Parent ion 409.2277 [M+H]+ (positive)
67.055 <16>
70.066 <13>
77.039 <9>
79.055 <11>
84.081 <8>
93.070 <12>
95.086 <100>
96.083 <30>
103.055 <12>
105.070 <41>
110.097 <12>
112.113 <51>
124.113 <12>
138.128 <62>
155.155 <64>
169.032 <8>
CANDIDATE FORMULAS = C25H29FN2O2 (-2.2 ppm), C20H32N4O3S (+2.2 ppm), C17H33F5N2OS (-7.2 ppm); 72 CHNOPSFCl formulas within 10 ppm
FORMULA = C20H32N4O3S
FRAGMENTS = 155.155 C9H19N2+; 138.128 C9H16N+; 112.113 C7H14N+; 105.070 C8H9+; 95.086 C7H11+
RDBE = 7
GROUPS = tertiary amine, sulfonamide, urea, benzene ring, piperidine, pyrrolidine
SMILES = CC(NC(=O)N1CCCC12CCN(C)CC2)c1cccc(S(=O)(=O)N(C)C)c1
INSTRUMENT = Bruker timsTOF Pro 2
COLLISION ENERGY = 60 eV
CCS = 192.1
